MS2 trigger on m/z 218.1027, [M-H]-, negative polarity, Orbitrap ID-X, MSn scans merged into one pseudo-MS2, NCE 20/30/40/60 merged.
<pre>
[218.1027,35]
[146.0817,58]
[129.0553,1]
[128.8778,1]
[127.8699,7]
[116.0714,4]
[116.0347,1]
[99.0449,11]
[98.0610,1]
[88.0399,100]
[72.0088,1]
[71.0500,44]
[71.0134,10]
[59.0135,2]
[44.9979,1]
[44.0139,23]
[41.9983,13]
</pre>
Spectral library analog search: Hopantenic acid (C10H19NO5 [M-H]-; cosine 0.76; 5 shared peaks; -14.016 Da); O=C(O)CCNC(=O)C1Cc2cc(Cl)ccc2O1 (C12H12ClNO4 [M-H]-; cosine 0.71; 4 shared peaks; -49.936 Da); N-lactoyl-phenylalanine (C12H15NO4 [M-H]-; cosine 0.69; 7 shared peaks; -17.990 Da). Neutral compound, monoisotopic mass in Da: 219.1107. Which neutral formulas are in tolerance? C10H18FNOS (+3.0 ppm), C9H17NO5 (-3.2 ppm), C5H13F4N5 (-3.3 ppm). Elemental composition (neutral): C9H17NO5. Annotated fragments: 146.0817 C6H12NO3-, 88.0399 C3H6NO2-, 71.0500 C4H7O-. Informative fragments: 41.9983 = cyanate. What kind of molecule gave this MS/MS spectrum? Organic oxygen compounds > Organooxygen compounds > Alcohols and polyols. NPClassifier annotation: Amino acids and Peptides > Small peptides > Dipeptides. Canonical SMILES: CC(C)(CO)C(O)C(=O)NCCC(=O)O. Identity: pantothenic acid. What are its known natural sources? Caenorhabditis elegans.
